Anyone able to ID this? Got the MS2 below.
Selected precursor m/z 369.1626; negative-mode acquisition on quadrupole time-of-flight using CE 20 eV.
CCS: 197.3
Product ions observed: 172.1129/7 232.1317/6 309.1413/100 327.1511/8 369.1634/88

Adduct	[M-H]-
Formula	C21H23FN2O3
Smiles	CC(=O)OC1CCN(C(C(=O)Nc2ccc(F)cc2)c2ccccc2)CC1
